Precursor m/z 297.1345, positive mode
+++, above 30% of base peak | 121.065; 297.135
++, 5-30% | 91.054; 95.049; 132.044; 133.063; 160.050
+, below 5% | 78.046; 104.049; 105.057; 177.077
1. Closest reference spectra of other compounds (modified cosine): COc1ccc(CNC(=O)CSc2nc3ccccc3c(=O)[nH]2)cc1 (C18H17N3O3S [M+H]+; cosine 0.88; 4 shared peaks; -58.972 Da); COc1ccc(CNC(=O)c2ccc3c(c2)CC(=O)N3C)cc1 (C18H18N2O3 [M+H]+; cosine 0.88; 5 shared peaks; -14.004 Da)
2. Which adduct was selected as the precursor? [M+H]+
3. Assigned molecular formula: C16H16N4O2
4. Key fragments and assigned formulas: 160.050 C8H6N3O+; 133.063 C7H7N3+; 132.044 C8H6NO+; 121.065 C8H9O+; 104.049 C7H6N+; 95.049 C6H7O+; 91.054 C7H7+
5. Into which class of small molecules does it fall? Organoheterocyclic compounds / Benzotriazoles
6. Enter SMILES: COc1ccc(CNC(=O)c2ccc3c(c2)nnn3C)cc1
7. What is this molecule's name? N-[(4-METHOXYPHENYL)METHYL]-1-METHYL-1H-1,2,3-BENZOTRIAZOLE-5-CARBOXAMIDE
8. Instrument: Orbitrap ID-X
9. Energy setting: stepped or merged NCE 20/30/60
